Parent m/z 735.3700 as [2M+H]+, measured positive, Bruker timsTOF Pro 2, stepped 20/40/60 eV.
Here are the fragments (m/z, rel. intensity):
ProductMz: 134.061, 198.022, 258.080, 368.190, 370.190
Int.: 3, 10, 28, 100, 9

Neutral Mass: 367.1817
Precursor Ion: C38H59N2O8S2+
Fragments: 368.190 C19H30NO4S+, 258.080 C11H16NO4S+, 198.022 C8H8NO3S+
Formula: C19H29NO4S
Rdbe: 6
Groups: amide; sulfone; methoxy; benzene ring
Smiles: COCCS(=O)(=O)c1ccc(C(=O)N(C)C2CCC(C)(C)CC2)cc1
